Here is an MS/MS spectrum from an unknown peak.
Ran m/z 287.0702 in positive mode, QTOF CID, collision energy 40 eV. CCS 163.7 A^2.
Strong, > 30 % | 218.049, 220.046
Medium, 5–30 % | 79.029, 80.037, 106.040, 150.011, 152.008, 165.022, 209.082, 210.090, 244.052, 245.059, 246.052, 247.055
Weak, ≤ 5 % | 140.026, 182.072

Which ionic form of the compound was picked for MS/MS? [M+H]+. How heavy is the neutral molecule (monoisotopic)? 286.0621. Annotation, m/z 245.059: C12H10ClN4+. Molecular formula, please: C14H11ClN4O. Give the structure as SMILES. CC(=O)Nc1c(-c2ccc(Cl)cc2)nc2ncccn12. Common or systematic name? N-[2-(4-chlorophenyl)imidazo[1,2-a]pyrimidin-3-yl]acetamide.
